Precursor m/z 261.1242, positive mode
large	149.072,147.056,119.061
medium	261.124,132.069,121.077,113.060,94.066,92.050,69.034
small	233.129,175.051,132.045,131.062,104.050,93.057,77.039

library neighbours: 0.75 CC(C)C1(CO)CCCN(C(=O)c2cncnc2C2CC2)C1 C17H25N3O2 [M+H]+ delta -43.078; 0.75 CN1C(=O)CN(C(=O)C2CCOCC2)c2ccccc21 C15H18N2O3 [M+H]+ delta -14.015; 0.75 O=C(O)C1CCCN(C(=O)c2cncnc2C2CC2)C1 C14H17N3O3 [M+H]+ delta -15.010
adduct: [M+H]+
neutral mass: 260.1161
candidate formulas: C7H16N8OS (+0.6 ppm), C14H16N2O3 (+3.2 ppm), C9H16F4N2O2 (+8.2 ppm); 19 CHNOPSFCl formulas within 10 ppm
formula: C14H16N2O3
fragments: 149.072 C8H9N2O+, 147.056 C8H7N2O+, 119.061 C7H7N2+
smiles: O=C1CN(C(=O)CC2CCOC2)c2ccccc2N1
instrument: Bruker timsTOF Pro 2
collision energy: 20/40/60 eV combined
ccs: 157.2
